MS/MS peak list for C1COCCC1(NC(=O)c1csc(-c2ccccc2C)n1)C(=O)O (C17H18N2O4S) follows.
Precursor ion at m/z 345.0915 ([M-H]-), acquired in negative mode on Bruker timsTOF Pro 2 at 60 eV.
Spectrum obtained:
83.9663 [16]
92.0468 [7]
116.0501 [90]
122.0354 [6]
123.0406 [8]
140.0490 [7]
140.0527 [5]
148.0224 [5]
149.0427 [6]
150.0383 [34]
150.0435 [4]
160.0223 [41]
173.0288 [9]
174.0373 [51]
176.0531 [10]
184.0427 [100]
Collision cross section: 186.0
